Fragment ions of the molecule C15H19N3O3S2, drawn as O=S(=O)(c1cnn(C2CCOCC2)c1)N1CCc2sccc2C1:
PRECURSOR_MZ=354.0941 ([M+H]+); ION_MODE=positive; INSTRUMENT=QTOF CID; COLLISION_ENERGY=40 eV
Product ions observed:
{270.0383, 0.114} [C10H12N3O2S2+]
{268.0217, 0.028} [C10H10N3O2S2+]
{241.0114, 0.047}
{215.0489, 0.228} [C8H11N2O3S+]
{201.9997, 0.094} [C7H8NO2S2+]
{165.0736, 0.023}
{160.0184, 0.442}
{140.0537, 0.158} [C7H10NS+]
{138.0378, 0.335} [C7H8NS+]
{130.9917, 0.833} [C3H3N2O2S+]
{123.0269, 0.089} [C7H7S+]
{121.0770, 0.026} [C7H9N2+]
{111.0268, 1.000} [C6H7S+]
{85.0655, 0.261} [C5H9O+]
{81.0455, 0.164} [C4H5N2+]
{67.0552, 0.174} [C5H7+]
